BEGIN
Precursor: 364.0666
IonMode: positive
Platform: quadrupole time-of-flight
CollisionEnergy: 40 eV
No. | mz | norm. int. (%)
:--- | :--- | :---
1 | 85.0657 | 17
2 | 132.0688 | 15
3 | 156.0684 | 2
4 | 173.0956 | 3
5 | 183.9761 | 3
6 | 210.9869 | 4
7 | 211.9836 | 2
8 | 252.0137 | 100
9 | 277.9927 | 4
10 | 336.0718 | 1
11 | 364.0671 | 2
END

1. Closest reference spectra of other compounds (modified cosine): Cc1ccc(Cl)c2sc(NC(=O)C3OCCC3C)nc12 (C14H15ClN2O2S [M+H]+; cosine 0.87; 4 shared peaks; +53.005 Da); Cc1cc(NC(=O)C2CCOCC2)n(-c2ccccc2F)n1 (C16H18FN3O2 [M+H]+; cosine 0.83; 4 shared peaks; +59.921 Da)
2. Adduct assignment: [M+H]+
3. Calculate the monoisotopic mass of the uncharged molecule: 363.0582
4. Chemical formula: C16H18BrN3O2
5. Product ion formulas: 277.9927 C11H9BrN3O+, 252.0137 C10H11BrN3+, 85.0657 C5H9O+
6. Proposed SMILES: Cc1cc(NC(=O)C2(C)CCCO2)n(-c2cccc(Br)c2)n1
